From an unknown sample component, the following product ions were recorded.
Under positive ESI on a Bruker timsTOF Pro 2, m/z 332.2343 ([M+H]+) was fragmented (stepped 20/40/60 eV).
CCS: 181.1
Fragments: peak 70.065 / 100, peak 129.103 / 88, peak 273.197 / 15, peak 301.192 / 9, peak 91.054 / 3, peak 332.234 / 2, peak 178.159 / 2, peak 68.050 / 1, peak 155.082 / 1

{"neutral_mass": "331.2260", "fragments": "301.192 C18H25N2O2+, 273.197 C17H25N2O+, 129.103 C6H13N2O+, 70.065 C4H8N+", "formula": "C19H29N3O2", "rdbe": "7", "groups": "amide, urea, benzene ring, pyrrolidine", "smiles": "CC(C)C(CNC(=O)N1CCCC1C(=O)NC)Cc1ccccc1", "name": "N1-(2-benzyl-3-methylbutyl)-N2-methylpyrrolidine-1,2-dicarboxamide"}
